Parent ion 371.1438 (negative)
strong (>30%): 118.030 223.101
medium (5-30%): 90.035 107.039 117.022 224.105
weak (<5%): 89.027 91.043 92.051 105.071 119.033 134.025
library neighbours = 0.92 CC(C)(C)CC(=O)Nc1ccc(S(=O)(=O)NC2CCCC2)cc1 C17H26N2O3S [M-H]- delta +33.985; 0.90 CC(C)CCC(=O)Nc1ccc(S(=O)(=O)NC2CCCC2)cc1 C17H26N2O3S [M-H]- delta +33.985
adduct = [M-H]-
formula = C20H24N2O3S
fragments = 223.101 C15H13NO-, 118.030 C7H4NO-, 117.022 C7H3NO-
smiles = N(C1CCCC1)S(=O)(=O)c1ccc(NC(=O)c2cc(C)ccc2C)cc1
instrument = Bruker timsTOF Pro 2
collision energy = 60 eV
ccs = 199.2
